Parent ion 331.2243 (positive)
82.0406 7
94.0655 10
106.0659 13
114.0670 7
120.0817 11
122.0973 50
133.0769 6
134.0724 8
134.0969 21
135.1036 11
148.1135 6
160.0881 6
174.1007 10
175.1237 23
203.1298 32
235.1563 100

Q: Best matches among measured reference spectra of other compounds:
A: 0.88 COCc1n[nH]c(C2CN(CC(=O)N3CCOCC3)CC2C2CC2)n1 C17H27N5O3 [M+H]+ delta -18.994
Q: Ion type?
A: [M+H]+
Q: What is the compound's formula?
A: C17H26N6O
Q: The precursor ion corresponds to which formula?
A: C17H27N6O+
Q: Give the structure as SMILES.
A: COCc1n[nH]c(C2CN(CCc3ccnn3C)CC2C2CC2)n1
Q: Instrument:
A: Bruker timsTOF Pro 2
Q: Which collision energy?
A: 40 eV
Q: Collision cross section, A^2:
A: 177.8
